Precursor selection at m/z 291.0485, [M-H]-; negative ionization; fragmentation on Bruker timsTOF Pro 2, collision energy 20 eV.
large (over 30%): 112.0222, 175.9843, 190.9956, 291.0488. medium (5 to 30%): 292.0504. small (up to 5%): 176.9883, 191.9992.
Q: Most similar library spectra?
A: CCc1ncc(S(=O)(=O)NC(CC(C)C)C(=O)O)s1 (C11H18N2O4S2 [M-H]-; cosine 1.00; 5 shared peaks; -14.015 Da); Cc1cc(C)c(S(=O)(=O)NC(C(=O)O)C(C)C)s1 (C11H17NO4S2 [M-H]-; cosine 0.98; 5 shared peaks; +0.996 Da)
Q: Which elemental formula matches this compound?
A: C10H16N2O4S2
Q: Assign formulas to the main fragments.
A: 190.9956 C5H7N2O2S2-; 175.9843 C5H6NO2S2-; 112.0222 C5H6NS-
Q: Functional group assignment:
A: carboxylic acid, sulfonamide, thiazole
Q: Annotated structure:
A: CCc1ncc(S(=O)(=O)NC(C(=O)O)C(C)C)s1
